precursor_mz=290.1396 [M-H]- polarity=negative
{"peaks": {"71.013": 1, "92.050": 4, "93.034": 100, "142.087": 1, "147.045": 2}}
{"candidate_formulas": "C16H21NO4 (-0.6 ppm), C11H22ClN5O2 (+2.3 ppm), C10H22N5O3P (+2.9 ppm), C17H22FNS (+4.0 ppm); 10 CHNOPSFCl formulas within 5 ppm", "formula": "C16H21NO4", "fragments": "93.034 C6H5O-; 92.050 C6H6N-", "smiles": "CC(Oc1ccccc1)C(=O)N1CCC(CC(=O)O)CC1", "instrument": "Orbitrap ID-X", "collision_energy": "60% (normalized)"}
